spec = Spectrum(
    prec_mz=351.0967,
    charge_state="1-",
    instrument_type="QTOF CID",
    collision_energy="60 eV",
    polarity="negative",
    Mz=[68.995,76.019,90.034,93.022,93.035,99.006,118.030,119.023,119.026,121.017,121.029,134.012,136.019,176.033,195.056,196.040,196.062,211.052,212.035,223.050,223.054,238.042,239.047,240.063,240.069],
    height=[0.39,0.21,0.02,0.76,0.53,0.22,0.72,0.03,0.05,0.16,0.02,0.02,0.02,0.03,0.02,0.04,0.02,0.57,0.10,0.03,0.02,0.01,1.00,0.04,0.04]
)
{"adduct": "[M-H]-", "neutral_mass": "352.1035", "precursor_ion": "C17H14F3N2O3-", "fragments": "239.047 C13H7N2O3-, 118.030 C7H4NO-, 93.022 C5H3NO-", "formula": "C17H15F3N2O3", "rdbe": "10", "groups": "amide, benzene ring, pyridine, trifluoromethyl", "smiles": "O=C(NC1CCOc2ccccc21)c1ccc(OCC(F)(F)F)nc1"}
